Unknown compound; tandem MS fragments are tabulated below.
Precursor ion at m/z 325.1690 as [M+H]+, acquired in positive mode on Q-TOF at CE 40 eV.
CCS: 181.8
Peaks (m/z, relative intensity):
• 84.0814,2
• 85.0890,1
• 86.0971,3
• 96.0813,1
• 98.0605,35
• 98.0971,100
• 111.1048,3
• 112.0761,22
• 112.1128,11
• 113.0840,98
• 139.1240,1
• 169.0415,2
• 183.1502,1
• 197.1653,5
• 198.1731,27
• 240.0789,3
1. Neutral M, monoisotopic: 324.1605
2. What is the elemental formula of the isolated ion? C17H26ClN2O2+
3. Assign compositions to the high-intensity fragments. 198.1731 C11H22N2O+; 197.1653 C11H21N2O+; 113.0840 C6H11NO+; 112.1128 C7H14N+; 112.0761 C6H10NO+; 111.1048 C7H13N+; 98.0971 C6H12N+; 98.0605 C5H8NO+
4. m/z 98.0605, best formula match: C5H8NO+
5. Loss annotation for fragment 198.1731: C6H4ClO
6. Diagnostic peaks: 84.0814 = tetrahydropyridinium (piperidine type)
7. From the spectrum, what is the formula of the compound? C17H25ClN2O2
8. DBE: 6
9. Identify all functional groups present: amide; tertiary amine; benzene ring; piperidine; aryl chloride
10. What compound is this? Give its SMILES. CC(C)(Oc1ccc(Cl)cc1)C(=O)NCCN1CCCCC1
